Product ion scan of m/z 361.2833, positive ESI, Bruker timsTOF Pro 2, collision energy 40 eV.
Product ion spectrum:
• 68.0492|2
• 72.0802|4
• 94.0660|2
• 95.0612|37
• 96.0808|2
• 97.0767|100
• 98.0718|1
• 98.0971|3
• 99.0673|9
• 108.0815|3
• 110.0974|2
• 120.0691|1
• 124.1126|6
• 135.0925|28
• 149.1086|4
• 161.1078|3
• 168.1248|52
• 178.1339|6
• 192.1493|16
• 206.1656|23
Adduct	[M+H]+
Formula	C18H32N8
Smiles	CCN1CCCC(CN(C)Cc2nnnn2C(C)C)C1c1cnn(C)c1
